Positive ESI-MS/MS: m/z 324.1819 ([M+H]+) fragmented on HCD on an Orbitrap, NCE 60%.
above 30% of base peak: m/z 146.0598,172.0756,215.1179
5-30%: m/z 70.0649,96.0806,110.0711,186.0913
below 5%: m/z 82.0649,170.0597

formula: C18H21N5O
smiles: c1ccc2oc(C3CCCN(Cc4nnc5n4CCC5)C3)nc2c1
